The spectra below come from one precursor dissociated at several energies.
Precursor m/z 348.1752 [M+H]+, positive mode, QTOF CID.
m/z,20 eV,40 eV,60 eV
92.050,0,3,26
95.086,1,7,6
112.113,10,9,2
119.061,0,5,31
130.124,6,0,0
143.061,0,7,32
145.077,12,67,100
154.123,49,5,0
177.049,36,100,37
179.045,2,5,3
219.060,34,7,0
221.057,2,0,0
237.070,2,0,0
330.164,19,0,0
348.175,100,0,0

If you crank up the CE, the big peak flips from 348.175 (C18H26N3O2S+) to 145.077 (C9H9N2+).
{"fragments": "330.164 C18H24N3OS+; 219.060 C11H11N2OS+; 177.049 C9H9N2S+; 154.123 C9H16NO+; 145.077 C9H9N2+; 143.061 C9H7N2+; 119.061 C7H7N2+", "formula": "C18H25N3O2S", "smiles": "CC(SCC(=O)NCC1(O)CCCCC1)c1nc2ccccc2[nH]1"}
